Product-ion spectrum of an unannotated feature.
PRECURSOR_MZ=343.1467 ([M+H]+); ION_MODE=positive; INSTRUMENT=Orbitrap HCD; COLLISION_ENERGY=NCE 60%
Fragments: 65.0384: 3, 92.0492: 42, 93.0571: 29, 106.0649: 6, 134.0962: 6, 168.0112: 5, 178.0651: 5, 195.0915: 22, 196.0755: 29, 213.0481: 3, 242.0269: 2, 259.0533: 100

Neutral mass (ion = [M+H]+): 343.1467 - 1.0073 = 342.1394 Da.
34 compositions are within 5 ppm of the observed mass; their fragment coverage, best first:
C19H22N2O2S -2.3 ppm, 100%
C10H24FN6O2PS -2.6 ppm, 98%
C9H20F2N8O2S -1.1 ppm, 95%
C17H16F2N6 -3.0 ppm, 87%
Top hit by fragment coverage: C19H22N2O2S [-2.3 ppm, RDBE 10]
The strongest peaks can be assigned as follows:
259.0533 C13H11N2O2S+, loss of C6H12
213.0481 C12H9N2S+, loss of C7H14O2
168.0112 C7H6NO2S+, loss of C12H17N
134.0962 C9H12N+, loss of C10H11NO2S
Likely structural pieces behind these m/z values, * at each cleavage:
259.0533 *c1cccc(*)c1NC1=NS(=O)(=O)c2ccccc21
168.0112 *C1=NS(=O)(=O)c2ccccc21
Compound: CC(C)c1cccc(C(C)C)c1NC1=NS(=O)(=O)c2ccccc21; Formula: C19H22N2O2S
